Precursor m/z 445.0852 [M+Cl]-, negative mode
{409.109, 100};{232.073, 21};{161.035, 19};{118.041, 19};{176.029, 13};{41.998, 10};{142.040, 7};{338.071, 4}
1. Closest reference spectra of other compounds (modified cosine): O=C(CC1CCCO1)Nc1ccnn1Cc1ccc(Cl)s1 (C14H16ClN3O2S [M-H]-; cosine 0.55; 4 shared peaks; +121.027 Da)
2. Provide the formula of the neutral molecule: C19H18N6O3S
3. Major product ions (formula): 409.109 C19H17N6O3S-, 232.073 C11H10N3O3-, 176.029 C8H6N3S-
4. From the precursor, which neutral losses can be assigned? ClH (hydrogen chloride) to 409.109
5. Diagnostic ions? 41.998 = cyanate
6. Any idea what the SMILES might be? NC(=O)CCNC(=O)c1ccc(NC(=O)c2csc(Nc3ccccn3)n2)cc1
7. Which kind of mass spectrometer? Orbitrap ID-X, MSn scans merged into one pseudo-MS2
8. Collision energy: NCE 15/20/40/60 merged
